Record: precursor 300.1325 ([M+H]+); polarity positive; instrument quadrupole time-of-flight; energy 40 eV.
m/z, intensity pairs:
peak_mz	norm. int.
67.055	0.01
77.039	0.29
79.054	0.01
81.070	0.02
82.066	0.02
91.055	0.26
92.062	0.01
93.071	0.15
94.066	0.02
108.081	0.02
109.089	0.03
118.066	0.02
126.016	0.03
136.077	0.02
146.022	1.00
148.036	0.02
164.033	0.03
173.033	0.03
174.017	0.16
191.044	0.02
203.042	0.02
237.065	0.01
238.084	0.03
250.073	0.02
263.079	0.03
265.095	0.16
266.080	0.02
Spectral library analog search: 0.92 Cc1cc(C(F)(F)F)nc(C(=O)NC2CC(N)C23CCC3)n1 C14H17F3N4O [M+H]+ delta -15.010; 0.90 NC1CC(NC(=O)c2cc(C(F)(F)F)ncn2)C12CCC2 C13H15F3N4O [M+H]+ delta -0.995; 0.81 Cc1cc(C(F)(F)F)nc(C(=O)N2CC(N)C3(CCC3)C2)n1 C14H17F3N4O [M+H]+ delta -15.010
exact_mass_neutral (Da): 299.1245
Formula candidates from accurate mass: C10H22ClN3O5 (+1.4 ppm), C11H26ClN3S2 (-1.5 ppm), C14H16F3N3O (+2.3 ppm); 33 CHNOPSFCl formulas within 10 ppm
Molecular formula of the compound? C14H16F3N3O
double_bond_equivalents: 7
Annotated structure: C1C(N)C2(CCC2)C1NC(=O)c1cc(C(F)(F)F)ccn1
